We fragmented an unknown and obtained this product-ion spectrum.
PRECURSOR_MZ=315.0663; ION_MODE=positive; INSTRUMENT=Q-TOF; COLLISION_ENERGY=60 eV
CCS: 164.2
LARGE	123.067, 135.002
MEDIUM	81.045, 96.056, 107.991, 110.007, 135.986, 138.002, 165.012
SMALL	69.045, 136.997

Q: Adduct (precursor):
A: [M+H]+
Q: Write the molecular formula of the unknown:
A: C13H10N6O2S
Q: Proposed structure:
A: O=c1c2ccsc2ncn1Cc1nc(Cn2cccn2)no1
Q: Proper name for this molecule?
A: 3-({3-[(1H-pyrazol-1-yl)methyl]-1,2,4-oxadiazol-5-yl}methyl)-3H,4H-thieno[2,3-d]pyrimidin-4-one
